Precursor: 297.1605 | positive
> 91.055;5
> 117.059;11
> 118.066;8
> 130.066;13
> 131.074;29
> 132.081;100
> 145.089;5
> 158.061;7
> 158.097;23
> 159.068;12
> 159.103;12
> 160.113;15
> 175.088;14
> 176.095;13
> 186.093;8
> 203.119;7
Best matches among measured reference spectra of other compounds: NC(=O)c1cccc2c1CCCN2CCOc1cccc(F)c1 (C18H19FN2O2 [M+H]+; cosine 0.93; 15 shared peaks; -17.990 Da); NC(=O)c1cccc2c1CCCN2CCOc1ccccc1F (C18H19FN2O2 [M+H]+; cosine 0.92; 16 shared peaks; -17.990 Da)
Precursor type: [M+H]+
Exact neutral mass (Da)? 296.1525
Formulas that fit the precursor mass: C18H20N2O2 (+2.5 ppm), C11H17FN8O (+7.7 ppm), C12H25ClN2O4 (+9.9 ppm); 24 CHNOPSFCl formulas within 10 ppm
Based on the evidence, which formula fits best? C18H20N2O2
Label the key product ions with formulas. 158.097 C11H12N+; 132.081 C9H10N+; 131.074 C9H9N+
Single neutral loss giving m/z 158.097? C7H9NO2
Predicted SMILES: NC(=O)c1cccc2c1CCCN2CCOc1ccccc1
Which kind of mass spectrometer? Bruker timsTOF Pro 2
Energy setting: 40 eV
Collision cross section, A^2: 174.0
